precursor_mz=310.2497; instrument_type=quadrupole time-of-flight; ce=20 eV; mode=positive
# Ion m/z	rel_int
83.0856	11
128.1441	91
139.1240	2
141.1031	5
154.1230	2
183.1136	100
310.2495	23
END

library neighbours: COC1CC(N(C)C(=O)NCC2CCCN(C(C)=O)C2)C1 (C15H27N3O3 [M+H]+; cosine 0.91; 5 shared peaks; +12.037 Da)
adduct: [M+H]+
neutral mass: 309.2416
candidate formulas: C17H31N3O2 (+2.6 ppm), C12H32ClN7 (+5.3 ppm), C10H28FN9O (+7.6 ppm); 6 CHNOPSFCl formulas within 10 ppm
formula: C17H31N3O2
fragments: 183.1136 C9H15N2O2+; 141.1031 C7H13N2O+; 128.1441 C8H18N+; 83.0856 C6H11+
rdbe: 4
smiles: CCN(C(=O)NCC1CCCN(C(C)=O)C1)C1CC(C)(C)C1
